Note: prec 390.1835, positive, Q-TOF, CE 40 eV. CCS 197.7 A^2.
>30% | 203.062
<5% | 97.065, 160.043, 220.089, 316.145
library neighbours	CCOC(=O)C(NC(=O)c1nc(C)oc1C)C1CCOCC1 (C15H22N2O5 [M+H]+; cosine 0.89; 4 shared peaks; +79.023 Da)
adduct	[M+H]+
formula	C20H24FN3O4
fragments	203.062 C11H8FN2O+; 97.065 C6H9O+
name	ethyl 2-{[1-(3-fluorophenyl)-5-methyl-1H-pyrazol-3-yl]formamido}-2-(oxan-4-yl)acetate
smiles	CCOC(=O)C(NC(=O)c1cc(C)n(-c2cccc(F)c2)n1)C1CCOCC1
